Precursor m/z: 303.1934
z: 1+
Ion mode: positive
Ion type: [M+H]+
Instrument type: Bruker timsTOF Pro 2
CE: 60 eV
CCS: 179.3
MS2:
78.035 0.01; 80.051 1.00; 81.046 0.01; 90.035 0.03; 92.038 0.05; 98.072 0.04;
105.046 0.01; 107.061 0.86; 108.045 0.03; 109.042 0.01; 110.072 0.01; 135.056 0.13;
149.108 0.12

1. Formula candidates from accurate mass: C15H22N6O (+2.0 ppm), C13H27N4O2P (-3.4 ppm), C17H28F2S (-6.1 ppm), C10H22F4N6 (+6.3 ppm), C17H31ClS (+8.7 ppm); 16 CHNOPSFCl formulas within 10 ppm
2. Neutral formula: C15H22N6O
3. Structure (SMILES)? CCCn1ncc(C(=O)NCc2nnc(C)n2C)c1C1CC1
